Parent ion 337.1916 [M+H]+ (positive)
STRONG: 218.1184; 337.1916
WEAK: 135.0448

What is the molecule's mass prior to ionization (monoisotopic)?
336.1838
Formulas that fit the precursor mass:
C14H24N8S (-0.4 ppm), C12H26FN6O2P (+1.3 ppm), C21H24N2O2 (+1.6 ppm), C16H24F4N2O (+5.5 ppm), C17H30ClFO3 (-7.2 ppm); 31 CHNOPSFCl formulas within 10 ppm
What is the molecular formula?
C21H24N2O2
Label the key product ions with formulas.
218.1184 C13H16NO2+
Degrees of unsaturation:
11
Structural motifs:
amide; alcohol; aniline nitrogen; benzene ring; pyrrolidine
SMILES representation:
O=C(c1cccc(CO)c1)N1CCCC1CN1CCc2ccccc21
MS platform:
Bruker timsTOF Pro 2
Which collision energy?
20 eV
Collision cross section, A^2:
185.8
